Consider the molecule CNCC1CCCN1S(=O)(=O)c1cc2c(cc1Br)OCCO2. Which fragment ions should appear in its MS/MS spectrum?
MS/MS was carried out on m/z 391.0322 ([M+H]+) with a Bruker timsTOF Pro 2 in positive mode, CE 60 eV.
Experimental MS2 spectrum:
strong (>30%): 184.923 [C6H2BrO2+] 212.954 [C8H6BrO2+]
medium (5-30%): 98.098 [C6H12N+] 156.929 [C5H2BrO+] 228.949
weak (<5%): 70.996 78.011 82.066 [C5H8N+] 84.080 [C5H10N+] 119.014
